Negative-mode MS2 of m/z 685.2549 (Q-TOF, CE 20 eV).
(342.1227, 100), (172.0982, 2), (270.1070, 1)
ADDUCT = [2M-H]-
FORMULA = C15H22ClN3O4
PRECURSOR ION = C30H43Cl2N6O8-
FRAGMENTS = 342.1227 C15H21ClN3O4-
NAME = 3-[2-(4-chloro-3,5-dimethyl-1H-pyrazol-1-yl)-N-(oxan-4-yl)acetamido]propanoic acid
SMILES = Cc1nn(CC(=O)N(CCC(=O)O)C2CCOCC2)c(C)c1Cl
